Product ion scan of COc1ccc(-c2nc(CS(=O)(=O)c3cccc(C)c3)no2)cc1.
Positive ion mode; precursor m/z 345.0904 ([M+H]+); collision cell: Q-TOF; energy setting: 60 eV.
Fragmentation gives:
1) 77.038 : 40
2) 79.054 : 3
3) 91.054 : 4
4) 92.026 : 15
5) 107.049 : 24
6) 116.049 : 2
7) 132.045 : 2
8) 133.052 : 5
9) 135.044 : 100
10) 144.044 : 3
11) 158.061 : 5
12) 159.068 : 8
CCS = 181.1
